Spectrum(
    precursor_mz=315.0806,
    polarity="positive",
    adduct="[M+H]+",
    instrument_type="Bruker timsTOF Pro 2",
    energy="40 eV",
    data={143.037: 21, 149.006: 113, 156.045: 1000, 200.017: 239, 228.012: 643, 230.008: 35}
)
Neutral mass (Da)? 314.0725. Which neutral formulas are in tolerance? C16H11F5O (+1.0 ppm), C16H14N2O3S (+2.6 ppm), C12H14N2O8 (-5.4 ppm), C9H16F5O4P (+8.6 ppm), C13H15F5OS (-9.7 ppm); 68 CHNOPSFCl formulas within 10 ppm. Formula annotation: C16H14N2O3S. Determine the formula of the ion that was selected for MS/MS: C16H15N2O3S+. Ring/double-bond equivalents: 11. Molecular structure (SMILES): O=C(c1csc(-c2cc3ccccc3o2)n1)N1CCOCC1.
